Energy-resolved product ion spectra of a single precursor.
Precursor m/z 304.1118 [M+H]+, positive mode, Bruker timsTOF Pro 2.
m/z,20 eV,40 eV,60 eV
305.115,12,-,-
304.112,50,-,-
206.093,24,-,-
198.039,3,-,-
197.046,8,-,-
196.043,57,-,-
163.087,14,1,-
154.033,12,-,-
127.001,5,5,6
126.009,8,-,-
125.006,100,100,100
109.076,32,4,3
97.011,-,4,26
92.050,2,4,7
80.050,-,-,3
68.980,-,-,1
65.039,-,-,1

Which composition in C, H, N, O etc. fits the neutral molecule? C15H17N3O2S
Enter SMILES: Cc1ccsc1C(=O)NCCC(=O)NCc1cccnc1
